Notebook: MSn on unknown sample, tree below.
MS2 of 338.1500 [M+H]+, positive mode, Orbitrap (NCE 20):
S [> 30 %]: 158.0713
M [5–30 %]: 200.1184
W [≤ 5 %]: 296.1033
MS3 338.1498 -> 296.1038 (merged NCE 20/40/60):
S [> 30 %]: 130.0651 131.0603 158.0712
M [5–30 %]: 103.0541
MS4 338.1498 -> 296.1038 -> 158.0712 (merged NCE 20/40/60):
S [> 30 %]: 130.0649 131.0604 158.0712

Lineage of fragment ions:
C19H20N3O3+ -(C3H6)-> C16H14N3O3+ -(C7H6O3)-> C9H8N3+
Formula	C19H19N3O3
Class	Organooxygen compounds / Carbonyl compounds
Smiles	c1(COc2cccc(O)c2C=O)cccnc1-c1ccnn1C(C)C
Name	Voxelotor
